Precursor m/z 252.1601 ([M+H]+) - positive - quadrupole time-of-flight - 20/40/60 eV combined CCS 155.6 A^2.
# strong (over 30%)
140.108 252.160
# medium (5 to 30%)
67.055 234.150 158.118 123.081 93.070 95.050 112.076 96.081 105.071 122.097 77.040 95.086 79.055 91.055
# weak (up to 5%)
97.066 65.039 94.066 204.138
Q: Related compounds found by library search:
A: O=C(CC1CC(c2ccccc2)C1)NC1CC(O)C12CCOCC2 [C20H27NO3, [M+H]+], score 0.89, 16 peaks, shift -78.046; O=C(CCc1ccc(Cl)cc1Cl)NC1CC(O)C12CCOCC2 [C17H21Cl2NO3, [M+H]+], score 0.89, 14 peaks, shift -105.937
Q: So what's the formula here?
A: C14H21NO3
Q: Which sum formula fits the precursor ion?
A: C14H22NO3+
Q: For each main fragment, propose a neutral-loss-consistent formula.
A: 234.150 C14H20NO2+; 158.118 C8H16NO2+; 140.108 C8H14NO+; 123.081 C8H11O+; 112.076 C6H10NO+; 95.050 C6H7O+; 93.070 C7H9+; 67.055 C5H7+
Q: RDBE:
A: 5
Q: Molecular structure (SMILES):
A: O=C(NC1CC(O)C12CCOCC2)C1CC=CC1
